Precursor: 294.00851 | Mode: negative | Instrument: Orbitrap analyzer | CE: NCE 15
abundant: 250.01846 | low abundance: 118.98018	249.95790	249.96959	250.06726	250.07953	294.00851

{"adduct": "[M-H]-", "formula": "C14H11Cl2NO2", "name": "diclofenac", "smiles": "O=C(O)Cc1ccccc1Nc1c(Cl)cccc1Cl"}
